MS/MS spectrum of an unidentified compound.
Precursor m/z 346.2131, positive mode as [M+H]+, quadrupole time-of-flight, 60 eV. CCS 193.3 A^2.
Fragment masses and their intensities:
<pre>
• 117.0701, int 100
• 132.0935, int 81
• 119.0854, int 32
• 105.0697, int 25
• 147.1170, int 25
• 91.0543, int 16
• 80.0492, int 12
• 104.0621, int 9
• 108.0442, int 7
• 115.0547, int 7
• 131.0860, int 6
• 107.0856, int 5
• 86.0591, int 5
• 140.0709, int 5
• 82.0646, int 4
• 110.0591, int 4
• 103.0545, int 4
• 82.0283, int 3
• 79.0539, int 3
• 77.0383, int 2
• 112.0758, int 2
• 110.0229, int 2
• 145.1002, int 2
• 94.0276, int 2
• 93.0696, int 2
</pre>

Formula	C19H27N3O3
Smiles	COCCn1cc(CNCc2ccc(C(C)(C)C)cc2)c(=O)[nH]c1=O
Name	5-({[(4-tert-butylphenyl)methyl]amino}methyl)-1-(2-methoxyethyl)-1,2,3,4-tetrahydropyrimidine-2,4-dione
